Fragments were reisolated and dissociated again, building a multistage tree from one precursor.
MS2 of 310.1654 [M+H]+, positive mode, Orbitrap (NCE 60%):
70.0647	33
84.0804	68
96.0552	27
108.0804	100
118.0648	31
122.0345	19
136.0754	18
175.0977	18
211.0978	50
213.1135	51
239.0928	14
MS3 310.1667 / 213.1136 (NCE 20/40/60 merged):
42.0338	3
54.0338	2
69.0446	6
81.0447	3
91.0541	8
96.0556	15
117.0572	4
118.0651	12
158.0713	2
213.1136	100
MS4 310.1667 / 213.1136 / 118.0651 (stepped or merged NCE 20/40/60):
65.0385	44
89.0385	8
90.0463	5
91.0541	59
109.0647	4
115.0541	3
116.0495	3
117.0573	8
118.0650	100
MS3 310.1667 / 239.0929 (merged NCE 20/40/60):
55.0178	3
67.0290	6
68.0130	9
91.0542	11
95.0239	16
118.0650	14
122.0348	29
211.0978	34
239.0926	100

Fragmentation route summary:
C17H20N5O+, minus C5H7NO gives C12H13N4+
C17H20N5O+, minus C4H9N gives C13H11N4O+
Question: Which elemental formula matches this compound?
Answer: C17H19N5O
Question: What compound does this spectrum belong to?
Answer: 2-(3-METHYLPHENYL)-5-[(PYRROLIDIN-1-YL)METHYL]-4H,7H-[1,2,4]TRIAZOLO[1,5-A]PYRIMIDIN-7-ONE
Question: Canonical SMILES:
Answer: Cc1cccc(-c2nc3nc(CN4CCCC4)cc(=O)n3[nH]2)c1
